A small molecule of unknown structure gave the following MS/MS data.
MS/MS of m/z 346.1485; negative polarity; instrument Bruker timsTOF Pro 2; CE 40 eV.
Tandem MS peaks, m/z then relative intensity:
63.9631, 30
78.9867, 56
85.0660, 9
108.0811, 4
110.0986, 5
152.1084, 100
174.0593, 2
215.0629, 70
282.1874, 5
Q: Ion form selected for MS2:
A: [M-H]-
Q: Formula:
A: C19H25NO3S
Q: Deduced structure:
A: N(C(=O)CS(=O)(=O)C1CCCc2ccccc21)C(C1CC1)C1CC1
